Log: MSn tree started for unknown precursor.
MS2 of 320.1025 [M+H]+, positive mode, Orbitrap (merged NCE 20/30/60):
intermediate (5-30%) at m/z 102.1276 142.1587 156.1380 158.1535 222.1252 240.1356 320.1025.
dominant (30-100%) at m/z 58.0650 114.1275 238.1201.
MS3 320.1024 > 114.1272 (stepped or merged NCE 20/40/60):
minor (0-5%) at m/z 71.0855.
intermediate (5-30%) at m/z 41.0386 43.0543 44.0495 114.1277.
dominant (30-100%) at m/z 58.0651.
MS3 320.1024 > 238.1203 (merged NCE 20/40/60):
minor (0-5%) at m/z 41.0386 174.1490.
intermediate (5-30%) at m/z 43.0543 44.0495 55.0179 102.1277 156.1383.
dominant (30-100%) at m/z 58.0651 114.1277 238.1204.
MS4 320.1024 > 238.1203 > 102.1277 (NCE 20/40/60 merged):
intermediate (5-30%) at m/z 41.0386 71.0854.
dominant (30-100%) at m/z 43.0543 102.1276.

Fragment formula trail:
C9H24NO7P2+ -(C2H8O7P2)-> C7H16N+
C9H24NO7P2+ -(H3O3P)-> C9H21NO4P+ -(C3H5O4P)-> C6H16N+
Formula: C9H23NO7P2
Class: Bisphosphonates
Smiles: CCCCCN(C)CCC(O)(P(=O)(O)O)P(=O)(O)O
Name: Ibandronic Acid
